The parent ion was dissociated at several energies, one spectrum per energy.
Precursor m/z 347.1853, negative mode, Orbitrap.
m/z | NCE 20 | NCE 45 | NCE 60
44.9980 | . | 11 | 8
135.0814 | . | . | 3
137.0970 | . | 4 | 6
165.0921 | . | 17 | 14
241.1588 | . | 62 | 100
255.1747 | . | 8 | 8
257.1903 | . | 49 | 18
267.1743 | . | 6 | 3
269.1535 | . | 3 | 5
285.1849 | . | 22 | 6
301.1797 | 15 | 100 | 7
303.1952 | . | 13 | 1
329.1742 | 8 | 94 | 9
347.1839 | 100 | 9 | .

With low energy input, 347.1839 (C20H27O5-) is the prominent product ion; with high energy input, 241.1588 (C17H21O-) is.
- How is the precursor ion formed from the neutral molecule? [M-H]-
- Fragment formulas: 329.1742 C20H25O4-; 303.1952 C19H27O3-; 301.1797 C19H25O3-; 285.1849 C19H25O2-; 257.1903 C18H25O-; 241.1588 C17H21O-; 165.0921 C10H13O2-; 44.9980 CHO2-
- Predicted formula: C20H28O5
- Name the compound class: Terpene lactones
- 2D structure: C=C1CC2(C(=O)O)CC1CCC2C1(C)CCCC2(C)C(=O)OC(O)C21
